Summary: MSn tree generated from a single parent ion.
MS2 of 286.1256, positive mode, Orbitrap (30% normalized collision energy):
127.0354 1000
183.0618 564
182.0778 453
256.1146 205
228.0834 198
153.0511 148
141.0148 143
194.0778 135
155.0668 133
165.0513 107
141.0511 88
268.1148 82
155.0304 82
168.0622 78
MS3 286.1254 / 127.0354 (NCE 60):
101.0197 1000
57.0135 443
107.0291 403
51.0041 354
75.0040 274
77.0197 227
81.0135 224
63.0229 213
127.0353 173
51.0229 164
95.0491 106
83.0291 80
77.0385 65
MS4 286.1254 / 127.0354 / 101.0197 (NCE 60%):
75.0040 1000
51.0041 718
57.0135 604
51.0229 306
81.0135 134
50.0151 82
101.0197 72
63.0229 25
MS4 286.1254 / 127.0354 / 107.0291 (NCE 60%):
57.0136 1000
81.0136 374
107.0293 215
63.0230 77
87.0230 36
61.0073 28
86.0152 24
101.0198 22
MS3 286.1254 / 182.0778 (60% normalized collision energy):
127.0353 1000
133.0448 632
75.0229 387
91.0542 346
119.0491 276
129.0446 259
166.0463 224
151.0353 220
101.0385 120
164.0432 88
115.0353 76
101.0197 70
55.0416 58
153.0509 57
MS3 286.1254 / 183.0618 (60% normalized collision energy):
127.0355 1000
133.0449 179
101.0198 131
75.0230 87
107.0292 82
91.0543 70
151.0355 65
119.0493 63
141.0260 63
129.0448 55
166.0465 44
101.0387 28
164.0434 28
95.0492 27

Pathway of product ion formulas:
C14H18F2NO3+, minus C7H13NO3 gives C7H5F2+, minus C2H2 gives C5H3F2+
C14H18F2NO3+, minus C7H13NO3 gives C7H5F2+, minus FH gives C7H4F+
C14H18F2NO3+, minus C4H8O3 gives C10H10F2N+
C14H18F2NO3+, minus C4H9NO2 gives C10H9F2O+
Adduct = [M+H]+
Formula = C14H17F2NO3
Smiles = CCOC(=O)CNC1CCOC1c1ccc(F)c(F)c1
